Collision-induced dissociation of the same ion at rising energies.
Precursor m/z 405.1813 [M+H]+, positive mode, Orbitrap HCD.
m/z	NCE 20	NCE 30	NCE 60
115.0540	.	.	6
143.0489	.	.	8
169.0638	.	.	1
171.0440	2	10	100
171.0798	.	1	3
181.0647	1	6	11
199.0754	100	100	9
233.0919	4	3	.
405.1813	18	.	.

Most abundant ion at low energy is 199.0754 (C13H11O2+); at high energy it is 171.0440 (C11H7O2+).
formula	C24H24N2O4
smiles	CCOc1ccc2ccccc2c1C(=O)Nc1ccc(N2CCCC2=O)c(OC)c1
